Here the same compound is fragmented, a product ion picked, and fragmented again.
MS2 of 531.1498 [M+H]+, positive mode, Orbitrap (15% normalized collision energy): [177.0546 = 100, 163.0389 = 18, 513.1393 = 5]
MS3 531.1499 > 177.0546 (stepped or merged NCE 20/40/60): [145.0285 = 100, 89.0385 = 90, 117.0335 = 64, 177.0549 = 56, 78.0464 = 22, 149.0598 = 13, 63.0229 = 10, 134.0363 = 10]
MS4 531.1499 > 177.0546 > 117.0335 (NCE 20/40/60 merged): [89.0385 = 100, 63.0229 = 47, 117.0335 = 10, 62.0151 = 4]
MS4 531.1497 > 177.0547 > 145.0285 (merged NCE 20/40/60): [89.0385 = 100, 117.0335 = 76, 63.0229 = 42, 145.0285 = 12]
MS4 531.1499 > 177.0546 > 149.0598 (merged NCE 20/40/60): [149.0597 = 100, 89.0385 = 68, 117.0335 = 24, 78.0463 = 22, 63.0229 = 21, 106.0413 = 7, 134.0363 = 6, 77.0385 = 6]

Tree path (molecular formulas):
C26H27O12+ -(C16H18O9)-> C10H9O3+ -(C2H4O2)-> C8H5O+
C26H27O12+ -(C16H18O9)-> C10H9O3+ -(CH4O)-> C9H5O2+
C26H27O12+ -(C16H18O9)-> C10H9O3+ -(CO)-> C9H9O2+
FORMULA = C26H26O12
CLASS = Organic oxygen compounds > Organooxygen compounds > Alcohols and polyols
SMILES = COc1ccc(C=CC(=O)OC2C(O)CC(O)(C(=O)O)CC2OC(=O)C=Cc2ccc(O)c(O)c2)cc1O
